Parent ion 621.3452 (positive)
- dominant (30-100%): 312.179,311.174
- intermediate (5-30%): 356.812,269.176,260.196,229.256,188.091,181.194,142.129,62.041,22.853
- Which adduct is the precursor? [2M+H]+
- Elemental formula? C19H22N2O2
- Write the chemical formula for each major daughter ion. 311.174 C19H23N2O2+
- How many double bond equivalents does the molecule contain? 10
- MS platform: Bruker timsTOF Pro 2
- Energy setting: 60 eV
- CCS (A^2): 267.4
